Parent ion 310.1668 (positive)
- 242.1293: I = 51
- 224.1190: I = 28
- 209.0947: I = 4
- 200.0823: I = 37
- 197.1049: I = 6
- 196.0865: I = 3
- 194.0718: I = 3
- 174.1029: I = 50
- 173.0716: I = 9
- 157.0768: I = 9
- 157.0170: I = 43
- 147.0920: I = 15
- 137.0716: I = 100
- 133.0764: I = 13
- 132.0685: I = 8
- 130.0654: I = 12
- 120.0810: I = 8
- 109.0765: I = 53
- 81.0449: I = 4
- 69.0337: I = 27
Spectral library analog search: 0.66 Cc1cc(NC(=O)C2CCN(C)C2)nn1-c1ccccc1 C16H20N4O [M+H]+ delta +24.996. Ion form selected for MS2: [M+H]+. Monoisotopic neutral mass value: 309.1590. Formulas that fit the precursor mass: C9H21ClFN9 (+0.9 ppm), C17H19N5O (+1.8 ppm), C14H20FN5O2 (-1.9 ppm), C11H24ClN5O3 (+8.9 ppm), C10H24N5O4P (+9.5 ppm); 21 CHNOPSFCl formulas within 10 ppm. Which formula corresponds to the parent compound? C17H19N5O. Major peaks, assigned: 242.1293 C14H16N3O+; 200.0823 C11H10N3O+; 174.1029 C10H12N3+; 137.0716 C7H9N2O+; 109.0765 C6H9N2+. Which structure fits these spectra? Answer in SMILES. Cc1ccccc1-n1nccc1NC(=O)CCCn1cccn1. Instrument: Bruker timsTOF Pro 2. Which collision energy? 40 eV. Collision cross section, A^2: 167.0.
